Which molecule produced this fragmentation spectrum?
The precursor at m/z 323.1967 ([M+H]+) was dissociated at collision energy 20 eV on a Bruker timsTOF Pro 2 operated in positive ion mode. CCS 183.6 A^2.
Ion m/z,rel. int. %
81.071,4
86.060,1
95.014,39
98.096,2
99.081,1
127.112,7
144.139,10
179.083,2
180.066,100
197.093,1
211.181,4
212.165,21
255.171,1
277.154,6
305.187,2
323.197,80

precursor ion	C17H27N2O4+
formula	C17H26N2O4
groups	amide; furan
name	N-(3-ethoxy-2,2-dimethylcyclobutyl)-4-[(furan-2-yl)formamido]butanamide
smiles	CCOC1CC(NC(=O)CCCNC(=O)c2ccco2)C1(C)C
